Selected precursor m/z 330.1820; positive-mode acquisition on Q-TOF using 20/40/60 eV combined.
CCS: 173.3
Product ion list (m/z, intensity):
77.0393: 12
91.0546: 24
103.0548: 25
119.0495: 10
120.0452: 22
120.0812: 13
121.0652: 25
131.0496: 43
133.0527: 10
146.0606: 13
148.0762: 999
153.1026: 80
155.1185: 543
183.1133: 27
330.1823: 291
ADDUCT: [M+H]+
NEUTRAL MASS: 329.1739
PRECURSOR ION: C18H24N3O3+
FRAGMENTS: 155.1185 C8H15N2O+, 153.1026 C8H13N2O+, 148.0762 C9H10NO+, 131.0496 C9H7O+
DIAGNOSTIC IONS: 91.0546 = benzyl/tropylium
FORMULA: C18H23N3O3
RDBE: 9
GROUPS: amide; lactam; secondary amine; benzene ring; piperidine
SMILES: O=C(C1NCCOc2ccccc21)N1CCC2(CCNC2=O)CC1
